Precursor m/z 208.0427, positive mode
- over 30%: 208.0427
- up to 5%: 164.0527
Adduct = [M+H]+
Candidate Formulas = C10H9NO2S (+0.1 ppm), C8H3F2N5 (-1.1 ppm), C5H10ClN5S (+4.2 ppm); 4 CHNOPSFCl formulas within 5 ppm
Formula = C10H9NO2S
Groups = carboxylic acid; pyridine; thiophene
Smiles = Cc1ccc2c(C)c(C(=O)O)sc2n1
Instrument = Orbitrap ID-X
Collision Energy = NCE 20
